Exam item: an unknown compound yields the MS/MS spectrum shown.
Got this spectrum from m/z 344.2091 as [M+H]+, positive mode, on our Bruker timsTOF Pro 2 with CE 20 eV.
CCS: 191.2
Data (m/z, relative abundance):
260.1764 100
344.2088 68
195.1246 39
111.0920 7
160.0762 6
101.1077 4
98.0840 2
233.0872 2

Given [M+H]+, one obtains M = 344.2091 - 1.0073 = 343.2018 Da.
Even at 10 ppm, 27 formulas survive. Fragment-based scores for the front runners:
C18H25N5O2 +2.9 ppm, 99%
C10H30ClN9S -4.4 ppm, 94%
C13H26ClN9 +5.4 ppm, 99%
C13H23F2N9 -7.6 ppm, 99%
C15H26F5N3 -8.3 ppm, 99%
Same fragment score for C18H25N5O2 and C13H26ClN9; reported formula C18H25N5O2 (error +2.9 ppm, RDBE 9).
Explaining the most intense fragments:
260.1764 C15H22N3O+, loss of C3H4N2O
195.1246 C9H15N4O+, loss of C9H11NO
160.0762 C10H10NO+, loss of C8H16N4O
111.0920 C6H11N2+, loss of C12H15N3O2
101.1077 C5H13N2+, loss of C13H13N3O2
Bond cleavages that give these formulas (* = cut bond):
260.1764 *CN1CCN(CC(=O)Nc2cccc(C)c2C)CC1
195.1246 *CN1CCN(Cc2nc(C)no2)CC1
160.0762 *CC(=O)Nc1cccc(C)c1C
111.0920 *CN1CCN(C*)CC1
Result: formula C18H25N5O2, SMILES c1(C)cccc(NC(=O)CN2CCN(Cc3nc(C)no3)CC2)c1C
